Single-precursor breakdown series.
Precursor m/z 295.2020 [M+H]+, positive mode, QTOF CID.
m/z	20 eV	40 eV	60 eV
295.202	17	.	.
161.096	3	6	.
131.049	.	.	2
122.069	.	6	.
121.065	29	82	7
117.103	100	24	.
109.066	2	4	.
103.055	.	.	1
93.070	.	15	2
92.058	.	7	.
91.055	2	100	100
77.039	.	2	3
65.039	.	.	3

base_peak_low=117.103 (C5H13N2O+); base_peak_high=91.055 (C7H7+)
fragments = 121.065 C8H9O+, 117.103 C5H13N2O+, 93.070 C7H9+, 91.055 C7H7+
formula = C16H26N2O3
name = 2-({1-hydroxy-2-[(2-methoxyphenyl)methyl]propan-2-yl}amino)-N-(propan-2-yl)acetamide
smiles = COc1ccccc1CC(C)(CO)NCC(=O)NC(C)C
